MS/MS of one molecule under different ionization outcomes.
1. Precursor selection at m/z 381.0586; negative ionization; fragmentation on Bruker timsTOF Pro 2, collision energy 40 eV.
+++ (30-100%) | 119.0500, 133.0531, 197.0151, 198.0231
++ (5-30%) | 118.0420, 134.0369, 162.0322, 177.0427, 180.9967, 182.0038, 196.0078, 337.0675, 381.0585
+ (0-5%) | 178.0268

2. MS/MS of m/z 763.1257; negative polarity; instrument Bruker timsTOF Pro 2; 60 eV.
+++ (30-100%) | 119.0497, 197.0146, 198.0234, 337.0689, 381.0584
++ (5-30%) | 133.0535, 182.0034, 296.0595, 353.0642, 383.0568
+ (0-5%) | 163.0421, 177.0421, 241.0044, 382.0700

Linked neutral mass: 382.0659 from 381.0586 as [M-H]-, 382.0665 from 763.1257 as [2M-H]-
FORMULA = C16H18N2O5S2
FRAGMENTS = from the [M-H]- precursor, 198.0231 C8H8NO3S-, 197.0151 C8H7NO3S-, 162.0322 C9H6O3-, 119.0500 C8H7O-, 118.0420 C8H6O-
SMILES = CCC(C)(NS(=O)(=O)c1ccc2c(c1)CC(C(=O)O)O2)c1nccs1
